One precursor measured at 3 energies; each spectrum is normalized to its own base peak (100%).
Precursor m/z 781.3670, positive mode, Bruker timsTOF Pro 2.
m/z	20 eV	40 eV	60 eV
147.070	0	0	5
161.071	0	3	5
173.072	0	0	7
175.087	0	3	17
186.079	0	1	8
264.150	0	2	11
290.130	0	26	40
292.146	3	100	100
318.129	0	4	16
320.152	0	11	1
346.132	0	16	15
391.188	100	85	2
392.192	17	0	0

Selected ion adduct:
[2M+H]+
Q: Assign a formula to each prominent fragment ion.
391.188 C21H23N6O2+; 320.152 C18H18N5O+; 290.130 C18H16N3O+; 175.087 C10H11N2O+
Determine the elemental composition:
C21H22N6O2
Best-matching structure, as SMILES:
CCNC(=O)N1CCc2ccc(NC(=O)c3cn(-c4cccc(C)c4)nn3)cc21
